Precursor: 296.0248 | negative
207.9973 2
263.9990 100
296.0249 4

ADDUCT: [M-H]-
FORMULA: C12H9ClFN3O3
PRECURSOR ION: C12H8ClFN3O3-
NEUTRAL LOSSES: CH4O (methanol) to 263.9990
SMILES: c1c(C(=O)Nc2cn[nH]c2C(=O)OC)ccc(F)c1Cl
NAME: methyl 4-(3-chloro-4-fluorobenzamido)-1H-pyrazole-3-carboxylate
INSTRUMENT: Bruker timsTOF Pro 2
COLLISION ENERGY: 20 eV
CCS: 259.7
